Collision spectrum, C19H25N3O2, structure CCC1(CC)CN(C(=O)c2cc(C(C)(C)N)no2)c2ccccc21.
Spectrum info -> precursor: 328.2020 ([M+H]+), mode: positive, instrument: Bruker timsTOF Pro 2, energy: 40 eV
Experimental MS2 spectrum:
160.076  100, 68.013  99 <C3H2NO+>, 108.045  89 <C6H6NO+>, 132.045  86 <C8H6NO+>, 174.092  66 <C11H12NO+>, 146.097  45 <C10H12N+>, 132.082  42, 142.065  42 <C10H8N+>,
146.061  40, 118.066  36, 80.050  33 <C5H6N+>, 134.061  28 <C8H8NO+>, 174.128  22 <C12H16N+>, 176.143  21 <C12H18N+>, 128.050  20, 174.055  18 <C10H8NO2+>
Collision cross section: 195.6
